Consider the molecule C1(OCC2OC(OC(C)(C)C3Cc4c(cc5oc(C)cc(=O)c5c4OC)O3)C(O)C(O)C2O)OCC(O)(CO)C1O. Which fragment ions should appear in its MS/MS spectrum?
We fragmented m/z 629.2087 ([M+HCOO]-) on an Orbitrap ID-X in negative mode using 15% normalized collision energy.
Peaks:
<p m="149.0449" h="7"/>, <p m="271.0974" h="5"/>, <p m="583.2032" h="100"/>
